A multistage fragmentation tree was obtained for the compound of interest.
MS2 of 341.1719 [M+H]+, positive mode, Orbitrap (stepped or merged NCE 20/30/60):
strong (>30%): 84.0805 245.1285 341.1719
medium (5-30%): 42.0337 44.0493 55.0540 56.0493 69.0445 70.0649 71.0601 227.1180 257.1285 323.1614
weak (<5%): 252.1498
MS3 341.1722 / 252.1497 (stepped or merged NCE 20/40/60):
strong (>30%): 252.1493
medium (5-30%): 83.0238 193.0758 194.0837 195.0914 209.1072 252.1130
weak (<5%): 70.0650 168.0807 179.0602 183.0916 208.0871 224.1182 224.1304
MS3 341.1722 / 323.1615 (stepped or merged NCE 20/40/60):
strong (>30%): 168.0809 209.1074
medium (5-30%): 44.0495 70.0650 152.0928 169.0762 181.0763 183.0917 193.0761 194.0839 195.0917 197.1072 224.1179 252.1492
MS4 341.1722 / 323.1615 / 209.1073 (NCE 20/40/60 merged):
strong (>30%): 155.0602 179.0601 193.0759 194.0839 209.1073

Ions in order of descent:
C17H21N6O2+, minus H2O gives C17H19N6O+, minus C3H6N4O gives C14H13N2+
- Which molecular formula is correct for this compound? C17H20N6O2
- SMILES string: Cn1nnc(CN2CCC(c3c[nH]c4ccc(C(=O)O)cc34)CC2)n1
